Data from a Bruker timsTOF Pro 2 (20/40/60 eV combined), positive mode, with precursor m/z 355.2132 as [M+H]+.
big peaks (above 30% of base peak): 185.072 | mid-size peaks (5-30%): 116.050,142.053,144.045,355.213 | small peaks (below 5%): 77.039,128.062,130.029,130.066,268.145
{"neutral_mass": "354.2056", "formula": "C20H26N4O2", "rdbe": "10", "smiles": "CC1C(N2CCOCC2)CCN1C(=O)c1cn(C)nc1-c1ccccc1", "name": "4-[(2R,3R)-2-methyl-1-(1-methyl-3-phenyl-1H-pyrazole-4-carbonyl)pyrrolidin-3-yl]morpholine"}
